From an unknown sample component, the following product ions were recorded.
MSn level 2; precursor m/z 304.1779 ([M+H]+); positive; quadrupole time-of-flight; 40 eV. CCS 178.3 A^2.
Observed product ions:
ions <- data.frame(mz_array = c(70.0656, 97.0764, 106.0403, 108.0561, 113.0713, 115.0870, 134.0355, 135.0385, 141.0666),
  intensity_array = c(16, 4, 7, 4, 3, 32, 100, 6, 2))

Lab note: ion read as [M+H]+, so M = 304.1779 - 1.0073 = 303.1706 Da.
How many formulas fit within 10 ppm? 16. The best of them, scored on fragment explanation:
C12H22FN5O3 -0.1 ppm, 96%
C15H21N5O2 +3.6 ppm, 97%
C10H22ClN9 +6.4 ppm, 93%
C10H19F2N9 -8.3 ppm, 37%
C12H22F5N3 -9.1 ppm, 67%
Tie-break: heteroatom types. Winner C15H21N5O2 (+3.6 ppm, RDBE 8); runner-up C12H22FN5O3 needs more element kinds.
Explained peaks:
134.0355 C6H4N3O+, loss of C9H18N2O
115.0870 C5H11N2O+, loss of C10H11N3O
108.0561 C5H6N3+, loss of C10H16N2O2
106.0403 C5H4N3+, loss of C10H18N2O2
97.0764 C5H9N2+, loss of C10H13N3O2
70.0656 C4H8N+, loss of C11H14N4O2
Annotation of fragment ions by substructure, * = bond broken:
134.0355 *C(=O)Nc1cc(C#N)cn1*
115.0870 *NC1CCCNC1=O
108.0561 *Nc1cc(C#N)cn1*
106.0403 *Nc1cc(C#N)cn1*
What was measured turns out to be CC(C)(C)n1cc(C#N)cc1NC(=O)NC1CCCNC1=O, i.e. C15H21N5O2.
